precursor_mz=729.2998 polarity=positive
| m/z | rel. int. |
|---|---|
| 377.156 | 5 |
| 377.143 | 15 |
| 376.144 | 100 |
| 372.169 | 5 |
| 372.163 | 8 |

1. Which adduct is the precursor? [2M+Na]+
2. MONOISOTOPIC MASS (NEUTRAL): 353.1540
3. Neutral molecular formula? C20H20FN3O2
4. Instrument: Bruker timsTOF Pro 2
5. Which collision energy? 40 eV
6. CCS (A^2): 260.7
